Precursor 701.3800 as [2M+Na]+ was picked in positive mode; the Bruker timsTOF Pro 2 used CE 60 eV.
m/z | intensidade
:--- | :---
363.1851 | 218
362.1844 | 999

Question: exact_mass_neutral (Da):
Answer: 339.1947
Question: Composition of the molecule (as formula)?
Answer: C20H25N3O2
Question: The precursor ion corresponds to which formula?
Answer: C40H50N6NaO4+
Question: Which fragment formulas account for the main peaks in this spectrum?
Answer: 362.1844 C20H25N3NaO2+
